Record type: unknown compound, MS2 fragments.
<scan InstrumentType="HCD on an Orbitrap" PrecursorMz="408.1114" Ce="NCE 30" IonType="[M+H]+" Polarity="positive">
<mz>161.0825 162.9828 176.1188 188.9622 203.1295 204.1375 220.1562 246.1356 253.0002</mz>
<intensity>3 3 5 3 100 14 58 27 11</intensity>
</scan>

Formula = C17H19Cl2N7O
Groups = urea; pyridine; pyrazole; aryl chloride
Smiles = Cc1nn(C)c2nc(NNC(=O)Nc3cc(Cl)nc(Cl)c3)cc(C(C)C)c12
